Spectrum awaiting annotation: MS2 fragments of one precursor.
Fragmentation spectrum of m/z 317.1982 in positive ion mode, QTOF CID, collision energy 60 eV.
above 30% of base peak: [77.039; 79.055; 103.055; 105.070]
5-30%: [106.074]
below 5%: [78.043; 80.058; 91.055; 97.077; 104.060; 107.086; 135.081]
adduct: [M+H]+
precursor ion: C17H25N4O2+
formula: C17H24N4O2
groups: methoxy, tertiary amine, benzene ring, piperazine
smiles: COc1ccc(C)cc1CN1CCN(Cc2noc(C)n2)CC1
